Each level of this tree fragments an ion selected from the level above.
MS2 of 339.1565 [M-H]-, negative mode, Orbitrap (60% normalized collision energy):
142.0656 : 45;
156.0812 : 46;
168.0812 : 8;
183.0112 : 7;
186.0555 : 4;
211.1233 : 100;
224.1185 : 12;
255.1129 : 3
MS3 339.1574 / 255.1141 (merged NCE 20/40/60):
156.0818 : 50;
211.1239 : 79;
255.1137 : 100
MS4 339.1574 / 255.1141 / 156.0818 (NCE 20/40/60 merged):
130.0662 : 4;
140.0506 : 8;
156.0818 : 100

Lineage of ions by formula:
C17H19N6O2-, minus C2H4N4 gives C15H15N2O2-, minus C4H5NO2 gives C11H10N-
Determine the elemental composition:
C17H20N6O2
Best-matching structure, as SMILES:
n1(C)nnc(CN2CCC(c3c[nH]c4ccc(C(=O)O)cc34)CC2)n1
